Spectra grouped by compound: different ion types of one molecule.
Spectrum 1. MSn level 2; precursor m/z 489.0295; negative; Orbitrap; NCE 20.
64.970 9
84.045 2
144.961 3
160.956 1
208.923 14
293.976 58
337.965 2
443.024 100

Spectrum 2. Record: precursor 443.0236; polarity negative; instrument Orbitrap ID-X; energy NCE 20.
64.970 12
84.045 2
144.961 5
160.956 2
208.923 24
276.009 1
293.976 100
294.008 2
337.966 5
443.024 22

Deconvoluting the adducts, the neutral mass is 444.0313 from 489.0295 as [M+HCOO]-; 444.0309 from 443.0236 as [M-H]-.
1. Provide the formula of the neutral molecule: C18H18Cl2N2O5S
2. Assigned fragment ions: from the [M+HCOO]- precursor, 443.024 C18H17Cl2N2O5S-; 293.976 C10H10Cl2NO3S-; 208.923 C6H3Cl2O2S-; 64.970 HO2S-
3. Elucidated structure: c1(NC(=O)c2cc(S(=O)(=O)N3CCOCC3)c(Cl)cc2Cl)ccc(OC)cc1
